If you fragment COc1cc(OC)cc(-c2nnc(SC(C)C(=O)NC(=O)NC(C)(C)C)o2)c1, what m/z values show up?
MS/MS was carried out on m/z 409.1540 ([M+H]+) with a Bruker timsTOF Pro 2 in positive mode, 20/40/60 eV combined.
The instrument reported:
#mz|rel_int
115.051|20
122.037|14
137.060|28
163.063|13
165.055|100
233.093|24
310.086|41
336.066|57
